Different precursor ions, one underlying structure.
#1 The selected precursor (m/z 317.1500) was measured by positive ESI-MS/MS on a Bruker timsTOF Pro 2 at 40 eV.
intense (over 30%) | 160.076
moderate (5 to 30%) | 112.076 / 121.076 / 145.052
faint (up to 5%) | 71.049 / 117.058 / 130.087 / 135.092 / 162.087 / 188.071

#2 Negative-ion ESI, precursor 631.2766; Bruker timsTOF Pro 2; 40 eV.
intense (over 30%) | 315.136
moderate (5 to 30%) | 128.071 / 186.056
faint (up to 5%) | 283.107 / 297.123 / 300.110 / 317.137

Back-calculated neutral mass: 316.1427 from 317.1500 as [M+H]+, 316.1419 from 631.2766 as [2M-H]-.
formula: C17H20N2O4
fragments: from the [M+H]+ precursor, 160.076 C10H10NO+; 145.052 C9H7NO+; 117.058 C8H7N+; 112.076 C6H10NO+; 71.049 C4H7O+
smiles: c1cc2[nH]cc(CC(=O)NC3CC(CC(=O)O)C3)c2cc1OC
